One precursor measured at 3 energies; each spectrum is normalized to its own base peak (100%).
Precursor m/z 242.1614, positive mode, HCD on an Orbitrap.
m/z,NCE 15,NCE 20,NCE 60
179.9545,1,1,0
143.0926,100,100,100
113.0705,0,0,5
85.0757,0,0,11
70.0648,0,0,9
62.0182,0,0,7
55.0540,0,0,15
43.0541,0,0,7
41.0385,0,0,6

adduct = [M+H]+
fragments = 143.0926 C5H11N4O+; 55.0540 C4H7+
formula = C10H19N5O2
class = Organoheterocyclic compounds > Azoles > Triazoles
name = Amicarbazone
smiles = CC(C)c1nn(C(=O)NC(C)(C)C)c(=O)n1N
